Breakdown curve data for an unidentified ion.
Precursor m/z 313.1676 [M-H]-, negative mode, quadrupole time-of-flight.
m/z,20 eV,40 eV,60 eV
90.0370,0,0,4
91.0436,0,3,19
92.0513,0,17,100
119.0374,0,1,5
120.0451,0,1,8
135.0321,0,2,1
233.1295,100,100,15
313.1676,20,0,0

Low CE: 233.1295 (C13H17N2O2-) most intense. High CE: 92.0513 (C6H6N-) most intense.
{"fragments": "233.1295 C13H17N2O2-; 92.0513 C6H6N-; 91.0436 C6H5N-", "formula": "C17H22N4O2", "smiles": "C1C(C)OC(C)CN1C(=O)c1ccc(NCc2cc[nH]n2)cc1", "name": "4-(2,6-dimethylmorpholine-4-carbonyl)-N-[(1H-pyrazol-3-yl)methyl]aniline"}
